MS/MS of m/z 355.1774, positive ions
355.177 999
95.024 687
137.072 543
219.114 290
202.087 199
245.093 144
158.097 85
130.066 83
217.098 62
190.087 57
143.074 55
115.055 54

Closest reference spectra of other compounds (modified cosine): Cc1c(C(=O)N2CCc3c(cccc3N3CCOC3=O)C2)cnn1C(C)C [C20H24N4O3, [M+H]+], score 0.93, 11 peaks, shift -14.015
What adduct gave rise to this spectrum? [M+H]+
Candidate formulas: C14H25F3N4OS (0.0 ppm), C19H22N4O3 (+2.6 ppm), C14H23ClN8O (+5.0 ppm), C14H28FN2O5P (-5.3 ppm); 50 CHNOPSFCl formulas within 10 ppm
Molecular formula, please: C19H22N4O3
Loss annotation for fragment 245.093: C6H10N2
Assigned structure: CC(C)n1cc(C(=O)N2CCc3c(cccc3N3CCOC3=O)C2)cn1
What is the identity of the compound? 3-{2-[1-(propan-2-yl)-1H-pyrazole-4-carbonyl]-1,2,3,4-tetrahydroisoquinolin-5-yl}-1,3-oxazolidin-2-one
Which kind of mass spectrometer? Bruker timsTOF Pro 2
Energy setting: stepped 20/40/60 eV
Collision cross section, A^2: 187.0
